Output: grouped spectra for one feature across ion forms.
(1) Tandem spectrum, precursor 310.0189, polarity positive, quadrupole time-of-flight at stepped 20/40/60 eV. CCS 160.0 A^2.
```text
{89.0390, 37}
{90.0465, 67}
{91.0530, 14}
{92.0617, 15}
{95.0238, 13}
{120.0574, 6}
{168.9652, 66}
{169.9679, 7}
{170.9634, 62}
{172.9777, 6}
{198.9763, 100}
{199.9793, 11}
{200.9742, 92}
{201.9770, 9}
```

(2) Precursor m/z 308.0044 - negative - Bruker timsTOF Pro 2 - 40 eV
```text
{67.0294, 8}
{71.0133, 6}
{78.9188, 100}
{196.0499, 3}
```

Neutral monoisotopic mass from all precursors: 309.0116 from 310.0189 as [M+H]+, 309.0117 from 308.0044 as [M-H]-.
What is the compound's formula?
C12H12BrN3O2
Q: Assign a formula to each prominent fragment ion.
from the [M-H]- precursor, 196.0499 C11H6N3O-, 78.9188 Br-, 67.0294 C3H3N2-
Top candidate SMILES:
[nH]1ccc(C(=O)NCc2cc(Br)ccc2OC)n1
